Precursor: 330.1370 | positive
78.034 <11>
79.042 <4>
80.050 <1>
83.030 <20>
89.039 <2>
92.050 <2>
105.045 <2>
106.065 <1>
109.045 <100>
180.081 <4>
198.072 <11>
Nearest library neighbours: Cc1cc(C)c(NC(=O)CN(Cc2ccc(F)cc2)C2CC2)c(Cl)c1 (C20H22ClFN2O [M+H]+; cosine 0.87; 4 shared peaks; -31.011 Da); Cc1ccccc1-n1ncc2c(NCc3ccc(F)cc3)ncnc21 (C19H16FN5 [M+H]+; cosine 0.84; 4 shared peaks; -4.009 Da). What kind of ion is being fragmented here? [M+H]+. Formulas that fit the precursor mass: C16H16FN5O2 (+2.8 ppm), C12H21F2NO7 (+3.4 ppm), C10H18F3N5O4 (-4.1 ppm), C8H21ClFN9S (-4.8 ppm), C12H22ClF2N3O3 (-6.2 ppm); 45 CHNOPSFCl formulas within 10 ppm. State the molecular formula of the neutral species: C16H16FN5O2. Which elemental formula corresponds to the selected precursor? C16H17FN5O2+. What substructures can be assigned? alcohol; benzene ring; pyridine; aryl fluoride. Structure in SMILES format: OC(COCc1ccccc1F)Cn1nnnc1-c1ccccn1. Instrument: Bruker timsTOF Pro 2. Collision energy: 60 eV. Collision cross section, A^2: 170.8.
